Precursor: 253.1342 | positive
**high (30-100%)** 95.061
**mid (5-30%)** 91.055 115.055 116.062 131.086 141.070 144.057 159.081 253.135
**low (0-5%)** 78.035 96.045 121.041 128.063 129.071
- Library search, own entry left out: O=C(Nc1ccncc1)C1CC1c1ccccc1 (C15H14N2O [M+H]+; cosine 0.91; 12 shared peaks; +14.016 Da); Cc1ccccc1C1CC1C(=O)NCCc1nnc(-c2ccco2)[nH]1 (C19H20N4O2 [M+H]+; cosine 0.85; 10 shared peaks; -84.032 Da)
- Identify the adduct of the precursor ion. [M+H]+
- What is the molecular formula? C16H16N2O
- Which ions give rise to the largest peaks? 144.057 C10H8O+, 141.070 C11H9+, 115.055 C9H7+, 95.061 C5H7N2+, 91.055 C7H7+
- Do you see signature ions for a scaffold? 91.055 = benzyl/tropylium
- What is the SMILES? CC1C(C(=O)Nc2ccncc2)C1c1ccccc1
- Instrument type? Bruker timsTOF Pro 2
- Collision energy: stepped 20/40/60 eV
- Collision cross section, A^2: 171.3
